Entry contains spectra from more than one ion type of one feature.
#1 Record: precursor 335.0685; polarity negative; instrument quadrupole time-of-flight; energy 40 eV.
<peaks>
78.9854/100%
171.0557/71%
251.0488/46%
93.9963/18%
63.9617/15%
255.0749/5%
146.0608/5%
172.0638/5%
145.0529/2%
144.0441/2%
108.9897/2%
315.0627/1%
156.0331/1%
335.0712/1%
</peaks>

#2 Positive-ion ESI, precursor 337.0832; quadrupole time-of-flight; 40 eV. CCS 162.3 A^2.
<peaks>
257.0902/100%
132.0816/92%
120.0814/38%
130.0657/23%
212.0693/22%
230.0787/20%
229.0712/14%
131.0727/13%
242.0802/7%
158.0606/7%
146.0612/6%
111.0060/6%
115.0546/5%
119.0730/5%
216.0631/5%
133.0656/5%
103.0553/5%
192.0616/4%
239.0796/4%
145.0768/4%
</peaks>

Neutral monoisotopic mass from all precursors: 336.0758 from 335.0685 as [M-H]-, 336.0759 from 337.0832 as [M+H]+.
{"formula": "C13H15F3N2O3S", "fragments": "from the [M+H]+ precursor, 257.0902 C12H12F3N2O+, 230.0787 C11H11F3NO+, 212.0693 C11H9F3N+, 131.0727 C9H9N+, 130.0657 C9H8N+", "smiles": "CS(=O)(=O)N1CCc2c(cccc2NC(=O)CC(F)(F)F)C1", "name": "3,3,3-trifluoro-N-(2-methanesulfonyl-1,2,3,4-tetrahydroisoquinolin-5-yl)propanamide"}
